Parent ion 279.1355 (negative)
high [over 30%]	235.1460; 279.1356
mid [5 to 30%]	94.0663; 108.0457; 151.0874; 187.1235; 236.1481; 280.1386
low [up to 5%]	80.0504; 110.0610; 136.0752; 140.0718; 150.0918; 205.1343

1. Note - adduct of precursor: [M-H]-
2. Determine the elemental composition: C14H20N2O4
3. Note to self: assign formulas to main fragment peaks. 235.1460 C13H19N2O2-; 187.1235 C12H15N2-; 151.0874 C8H11N2O-; 108.0457 C6H6NO-; 94.0663 C6H8N-
4. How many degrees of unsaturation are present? 6
5. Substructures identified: carboxylic acid, amide
6. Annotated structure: Cc1ccc(C(=O)N(CC(=O)O)C2CCOCC2)n1C
7. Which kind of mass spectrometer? Bruker timsTOF Pro 2
8. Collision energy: stepped 20/40/60 eV
9. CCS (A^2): 169.7
